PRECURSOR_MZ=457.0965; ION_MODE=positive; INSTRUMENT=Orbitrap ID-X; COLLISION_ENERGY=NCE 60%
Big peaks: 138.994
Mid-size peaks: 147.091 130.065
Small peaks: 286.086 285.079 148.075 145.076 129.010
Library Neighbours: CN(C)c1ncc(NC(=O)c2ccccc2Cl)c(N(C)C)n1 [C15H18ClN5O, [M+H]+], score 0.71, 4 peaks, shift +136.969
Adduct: [M+H]+
Candidate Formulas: C14H20ClF2N6O5P (+0.6 ppm), C15H28Cl2FO8P (+2.1 ppm), C23H21ClN2O4S (-4.0 ppm); 185 CHNOPSFCl formulas within 5 ppm
Formula: C23H21ClN2O4S
Fragments: 285.079 C16H14ClN2O+; 148.075 C9H10NO+; 147.091 C9H11N2+; 138.994 C7H4ClO+; 130.065 C9H8N+
Smiles: COc1ccc(S(=O)(=O)N2CCCc3cc(NC(=O)c4ccccc4Cl)ccc32)cc1
Name: 2-chloro-N-[1-(4-methoxybenzenesulfonyl)-1,2,3,4-tetrahydroquinolin-6-yl]benzamide
